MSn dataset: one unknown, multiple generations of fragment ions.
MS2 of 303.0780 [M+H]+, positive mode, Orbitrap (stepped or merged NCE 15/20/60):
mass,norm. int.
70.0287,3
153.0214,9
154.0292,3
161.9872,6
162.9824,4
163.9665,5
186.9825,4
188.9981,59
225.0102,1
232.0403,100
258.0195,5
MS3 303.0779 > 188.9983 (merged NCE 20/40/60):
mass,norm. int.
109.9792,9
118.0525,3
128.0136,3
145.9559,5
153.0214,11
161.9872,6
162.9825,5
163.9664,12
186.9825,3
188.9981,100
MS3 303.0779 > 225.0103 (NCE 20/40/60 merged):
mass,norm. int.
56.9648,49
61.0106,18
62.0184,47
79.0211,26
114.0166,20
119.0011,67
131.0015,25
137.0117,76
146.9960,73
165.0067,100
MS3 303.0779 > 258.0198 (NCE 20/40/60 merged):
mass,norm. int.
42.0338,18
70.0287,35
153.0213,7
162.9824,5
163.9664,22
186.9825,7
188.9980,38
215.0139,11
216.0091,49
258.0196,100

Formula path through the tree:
C12H17Cl2N4O+ -(C5H10N2O)-> C7H7Cl2N2+
C12H17Cl2N4O+ -(C2H7N)-> C10H10Cl2N3O+
- What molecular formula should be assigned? C12H16Cl2N4O
- Tentative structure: CCNC(=O)N1CCN(c2ncc(Cl)cc2Cl)CC1
